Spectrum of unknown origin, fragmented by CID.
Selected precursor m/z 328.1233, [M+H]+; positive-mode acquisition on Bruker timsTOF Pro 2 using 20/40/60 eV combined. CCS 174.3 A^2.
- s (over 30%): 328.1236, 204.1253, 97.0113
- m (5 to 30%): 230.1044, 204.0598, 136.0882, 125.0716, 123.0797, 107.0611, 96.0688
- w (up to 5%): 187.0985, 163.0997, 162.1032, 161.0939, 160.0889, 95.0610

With [M+H]+ as the ion type, we get M = 328.1233 - 1.0073 = 327.1160.
Of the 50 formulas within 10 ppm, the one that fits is C16H17N5OS (+2.0 ppm, RDBE 11).
Annotated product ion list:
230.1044 C11H12N5O+, loss of C5H6S
204.1253 C10H14N5+, loss of C6H4OS
204.0598 C10H10N3S+, loss of C6H8N2O
107.0611 C6H7N2+, loss of C10H11N3OS
97.0113 C5H5S+, loss of C11H13N5O
These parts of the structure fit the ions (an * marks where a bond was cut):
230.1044 *C(=O)Nc1cc(C)nn1-c1nc(C)cc(C)n1
204.1253 *Nc1cc(C)nn1-c1nc(C)cc(C)n1
107.0611 *c1nc(C)cc(C)n1
97.0113 *Cc1cccs1
Output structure Cc1cc(C)nc(-n2nc(C)cc2NC(=O)Cc2cccs2)n1, formula C16H17N5OS.
